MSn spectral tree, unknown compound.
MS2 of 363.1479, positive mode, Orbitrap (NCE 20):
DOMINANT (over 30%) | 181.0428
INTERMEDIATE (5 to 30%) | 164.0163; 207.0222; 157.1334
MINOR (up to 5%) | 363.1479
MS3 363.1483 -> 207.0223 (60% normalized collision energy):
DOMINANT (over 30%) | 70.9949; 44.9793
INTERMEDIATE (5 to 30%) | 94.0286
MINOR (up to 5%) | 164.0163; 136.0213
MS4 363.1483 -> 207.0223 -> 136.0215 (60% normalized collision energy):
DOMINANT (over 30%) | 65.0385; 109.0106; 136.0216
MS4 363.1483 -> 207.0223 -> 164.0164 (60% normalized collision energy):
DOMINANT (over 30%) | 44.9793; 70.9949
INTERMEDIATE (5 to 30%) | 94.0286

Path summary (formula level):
C17H23N4O3S+ -(C8H16N2O)-> C9H7N2O2S+ -(C2HNO2)-> C7H6NS+
C17H23N4O3S+ -(C8H16N2O)-> C9H7N2O2S+ -(CHNO)-> C8H6NOS+
{"adduct": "[M+H]+", "formula": "C17H22N4O3S", "smiles": "CC(=O)N1CCC(CNC(=O)NCc2csc(-c3ccco3)n2)CC1"}
